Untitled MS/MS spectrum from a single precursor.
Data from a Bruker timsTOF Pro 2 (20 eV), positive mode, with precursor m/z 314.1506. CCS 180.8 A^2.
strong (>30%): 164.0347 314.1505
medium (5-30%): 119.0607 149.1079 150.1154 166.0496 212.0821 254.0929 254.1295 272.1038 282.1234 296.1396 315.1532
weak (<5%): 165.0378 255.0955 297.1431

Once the [M+H]+ adduct is accounted for, M = 314.1506 - 1.0073 = 313.1433 Da.
Against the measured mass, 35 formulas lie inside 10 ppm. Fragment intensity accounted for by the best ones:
C10H19N9OS 0.0 ppm, 70%
C10H25ClN5O2P -0.4 ppm, 70%
C9H21ClFN7O2 +1.3 ppm, 75%
C17H19N3O3 +2.2 ppm, 81%
C15H21F2N3S +2.9 ppm, 59%
Result: C17H19N3O3 explains the most MS/MS signal at +2.2 ppm, RDBE 10.
Assign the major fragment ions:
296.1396 C17H18N3O2+, loss of water (H2O)
282.1234 C16H16N3O2+, loss of methanol (CH4O)
254.1295 C15H16N3O+, loss of C2H4O2
254.0929 C14H12N3O2+, loss of C3H8O
164.0347 C8H6NO3+, loss of C9H14N2
Match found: C17H19N3O3 / c1(C(=O)Nc2ccccc2NCCC)ccc(C(=O)OC)nc1
